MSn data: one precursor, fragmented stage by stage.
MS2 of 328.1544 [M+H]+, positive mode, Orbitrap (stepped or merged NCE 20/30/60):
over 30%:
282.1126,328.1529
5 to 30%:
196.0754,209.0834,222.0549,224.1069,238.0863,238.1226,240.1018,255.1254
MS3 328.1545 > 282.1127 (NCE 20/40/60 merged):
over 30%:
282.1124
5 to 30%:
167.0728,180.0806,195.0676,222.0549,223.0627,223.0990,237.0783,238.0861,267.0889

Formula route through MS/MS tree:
C19H22NO4+ -(C2H6O)-> C17H16NO3+
FORMULA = C19H21NO4
SMILES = CCOC(=O)c1c(C)n(CCO)c2c1cc(OC)c1ccccc12
